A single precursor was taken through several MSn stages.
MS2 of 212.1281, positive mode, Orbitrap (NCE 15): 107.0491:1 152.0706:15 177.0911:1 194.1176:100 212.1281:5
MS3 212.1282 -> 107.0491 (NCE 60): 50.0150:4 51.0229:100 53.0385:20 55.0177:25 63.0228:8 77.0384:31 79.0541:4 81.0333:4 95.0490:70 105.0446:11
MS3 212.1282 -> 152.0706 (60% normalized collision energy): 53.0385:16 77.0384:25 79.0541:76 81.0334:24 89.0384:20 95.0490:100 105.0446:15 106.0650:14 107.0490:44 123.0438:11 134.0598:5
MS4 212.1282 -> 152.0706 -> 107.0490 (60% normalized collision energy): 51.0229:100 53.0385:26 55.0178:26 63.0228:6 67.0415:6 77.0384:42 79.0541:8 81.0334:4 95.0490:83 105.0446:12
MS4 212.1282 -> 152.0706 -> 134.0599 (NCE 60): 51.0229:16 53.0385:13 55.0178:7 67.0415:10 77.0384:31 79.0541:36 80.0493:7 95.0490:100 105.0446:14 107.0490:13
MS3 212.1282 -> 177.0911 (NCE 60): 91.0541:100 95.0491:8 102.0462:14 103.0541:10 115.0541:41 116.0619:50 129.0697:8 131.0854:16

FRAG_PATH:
C11H18NO3+ -(C4H11NO2)-> C7H7O+
C11H18NO3+ -(C3H8O)-> C8H10NO2+ -(CH3NO)-> C7H7O+
C11H18NO3+ -(C3H8O)-> C8H10NO2+ -(H2O)-> C8H8NO+
C11H18NO3+ -(H5NO)-> C11H13O2+
Question: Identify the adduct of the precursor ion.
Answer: [M+H]+
Question: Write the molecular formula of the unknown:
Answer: C11H17NO3
Question: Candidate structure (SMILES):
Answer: CC(C)NCC(O)c1ccc(O)c(O)c1
Question: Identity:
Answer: Isoproterenol
